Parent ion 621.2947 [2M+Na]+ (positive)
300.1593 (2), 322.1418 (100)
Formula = C18H21NO3
Fragments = 322.1418 C18H21NNaO3+
Instrument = Bruker timsTOF Pro 2
Collision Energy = 20 eV
Ccs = 246.1
